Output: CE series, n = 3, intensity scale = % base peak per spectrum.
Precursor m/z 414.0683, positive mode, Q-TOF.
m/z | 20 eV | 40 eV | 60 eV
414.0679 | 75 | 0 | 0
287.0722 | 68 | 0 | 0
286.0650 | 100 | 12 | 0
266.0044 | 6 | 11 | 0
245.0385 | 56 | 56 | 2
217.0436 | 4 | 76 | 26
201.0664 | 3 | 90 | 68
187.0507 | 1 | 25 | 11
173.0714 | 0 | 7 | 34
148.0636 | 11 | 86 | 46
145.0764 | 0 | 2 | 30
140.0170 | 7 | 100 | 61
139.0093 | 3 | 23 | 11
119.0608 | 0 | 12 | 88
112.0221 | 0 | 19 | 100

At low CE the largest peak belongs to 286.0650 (C14H12N3O2S+); by high CE, 112.0221 (C5H6NS+) is largest.
Adduct: [M+H]+
Formula: C20H16ClN3O3S
Name: 4-{2-[(4-chlorophenoxy)methyl]-4-methyl-1,3-thiazole-5-carbonyl}-1,2,3,4-tetrahydroquinoxalin-2-one
Smiles: Cc1nc(COc2ccc(Cl)cc2)sc1C(=O)N1CC(=O)Nc2ccccc21
